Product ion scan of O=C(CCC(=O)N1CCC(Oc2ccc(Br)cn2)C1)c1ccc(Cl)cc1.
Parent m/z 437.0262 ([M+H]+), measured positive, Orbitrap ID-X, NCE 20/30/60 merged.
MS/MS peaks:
70.0649 [19];
138.9944 [65];
139.0307 [3];
149.0152 [8];
151.0308 [2];
167.0258 [31];
173.9550 [7];
195.0207 [100];
225.9863 [3];
243.0127 [36];
264.0786 [13];
437.0258 [10]
